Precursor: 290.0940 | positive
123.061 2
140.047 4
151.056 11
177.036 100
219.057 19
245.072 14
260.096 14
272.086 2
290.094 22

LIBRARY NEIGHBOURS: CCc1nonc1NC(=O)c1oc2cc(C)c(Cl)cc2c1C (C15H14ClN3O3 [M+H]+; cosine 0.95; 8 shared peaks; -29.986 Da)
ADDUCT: [M+H]+
FORMULA: C14H12FN3O3
FRAGMENTS: 177.036 C10H6FO2+, 151.056 C9H8FO+
GROUPS: amide, benzene ring, furan, aryl fluoride
SMILES: O=C(Nc1nonc1CC)c1oc2ccc(F)cc2c1C
INSTRUMENT: Bruker timsTOF Pro 2
COLLISION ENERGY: 20 eV
CCS: 161.9
